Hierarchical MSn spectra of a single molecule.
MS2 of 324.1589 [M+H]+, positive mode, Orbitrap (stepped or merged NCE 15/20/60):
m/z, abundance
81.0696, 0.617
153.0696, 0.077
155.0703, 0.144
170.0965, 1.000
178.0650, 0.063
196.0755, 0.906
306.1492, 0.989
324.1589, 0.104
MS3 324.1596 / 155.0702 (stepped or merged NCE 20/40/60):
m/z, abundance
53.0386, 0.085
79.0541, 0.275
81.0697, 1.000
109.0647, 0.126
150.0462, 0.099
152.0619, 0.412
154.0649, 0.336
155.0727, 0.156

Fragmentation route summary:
C20H22NO3+, minus C12H11N gives C8H11O3+
Formula: C20H21NO3
Smiles: O=C(O)C1CCCCC1C(=O)Nc1ccccc1-c1ccccc1
